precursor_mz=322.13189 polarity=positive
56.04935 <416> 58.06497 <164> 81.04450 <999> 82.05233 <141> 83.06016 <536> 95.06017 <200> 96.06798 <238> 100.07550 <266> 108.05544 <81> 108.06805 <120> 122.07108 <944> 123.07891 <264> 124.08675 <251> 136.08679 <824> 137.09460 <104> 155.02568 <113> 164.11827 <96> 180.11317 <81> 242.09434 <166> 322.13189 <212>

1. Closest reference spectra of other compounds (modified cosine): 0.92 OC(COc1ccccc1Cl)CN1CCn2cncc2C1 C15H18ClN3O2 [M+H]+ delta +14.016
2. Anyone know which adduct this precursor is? [M+H]+
3. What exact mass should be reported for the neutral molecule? 321.1244
4. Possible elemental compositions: C13H23NO6S (0.0 ppm), C16H20ClN3O2 (+0.7 ppm), C9H20ClN9S (-1.5 ppm), C10H21F2NO8 (+3.4 ppm); 22 CHNOPSFCl formulas within 5 ppm
5. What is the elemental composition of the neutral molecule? C16H20ClN3O2
6. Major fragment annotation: 136.08679 C7H10N3+; 124.08675 C6H10N3+; 123.07891 C6H9N3+; 122.07108 C6H8N3+; 100.07550 C5H10NO+; 83.06016 C4H7N2+; 81.04450 C4H5N2+; 56.04935 C3H6N+
7. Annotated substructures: alcohol; tertiary amine; benzene ring; imidazole; aryl chloride
8. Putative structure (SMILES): Cc1ccc(Cl)c(OCC(O)CN2CCn3cncc3C2)c1
9. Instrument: Orbitrap ID-X
10. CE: 45% (normalized)
